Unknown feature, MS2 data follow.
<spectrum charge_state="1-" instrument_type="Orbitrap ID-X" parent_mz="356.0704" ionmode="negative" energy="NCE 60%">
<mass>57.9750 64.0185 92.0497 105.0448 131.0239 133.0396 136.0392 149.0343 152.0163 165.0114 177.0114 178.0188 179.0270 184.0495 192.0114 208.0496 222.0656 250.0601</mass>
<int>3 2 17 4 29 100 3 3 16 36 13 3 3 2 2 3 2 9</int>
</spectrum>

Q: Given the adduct [M-H]-, what is the neutral mass? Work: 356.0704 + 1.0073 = 357.0777 Da.
The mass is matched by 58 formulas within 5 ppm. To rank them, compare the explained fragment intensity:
C11H16N7O3PS +1.1 ppm, 100%
C10H12FN9O3S +2.5 ppm, 99%
C17H15N3O4S -1.8 ppm, 98%
Coverage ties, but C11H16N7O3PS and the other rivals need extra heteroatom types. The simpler C17H15N3O4S is right (-1.8 ppm; RDBE 12).
Consistent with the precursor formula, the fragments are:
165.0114 C7H5N2OS-, loss of C10H9NO3
152.0163 C7H6NOS-, loss of C10H8N2O3
133.0396 C7H5N2O-, loss of C10H9NO3S
131.0239 C7H3N2O-, loss of C10H11NO3S
92.0497 C6H6N-, loss of C11H8N2O4S
Verdict: COC(=O)c1ccccc1NC(=O)CSc1[nH]c(=O)cc(C)c1C#N (formula C17H15N3O4S).
